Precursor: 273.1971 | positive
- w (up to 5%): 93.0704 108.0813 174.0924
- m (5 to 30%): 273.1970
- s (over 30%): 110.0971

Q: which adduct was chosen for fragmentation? [M+H]+. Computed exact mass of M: 272.1889. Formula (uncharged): C17H24N2O. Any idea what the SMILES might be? CCc1cc(NC(=O)C2CCC(C3CC3)N2)ccc1C. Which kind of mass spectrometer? Bruker timsTOF Pro 2. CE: 20 eV. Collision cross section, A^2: 171.8.
